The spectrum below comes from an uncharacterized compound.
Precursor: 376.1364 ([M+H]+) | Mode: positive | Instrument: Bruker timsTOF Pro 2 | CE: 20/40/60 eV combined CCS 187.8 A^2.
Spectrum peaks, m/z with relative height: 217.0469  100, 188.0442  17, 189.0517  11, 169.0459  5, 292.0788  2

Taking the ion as [M+H]+, the neutral mass is 376.1364 - 1.0073 = 375.1291 Da.
Mass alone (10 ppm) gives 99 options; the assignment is C20H19F2NO4, error +2.4 ppm, RDBE 11.
Fragment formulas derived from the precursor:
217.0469 C13H7F2O+, loss of C7H13NO3
189.0517 C12H7F2+, loss of C8H13NO4
188.0442 C12H6F2+, loss of C8H14NO4
In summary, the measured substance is O=C(O)CN(C(=O)c1ccc(-c2ccc(F)cc2)cc1F)C1CCOCC1, of composition C20H19F2NO4.
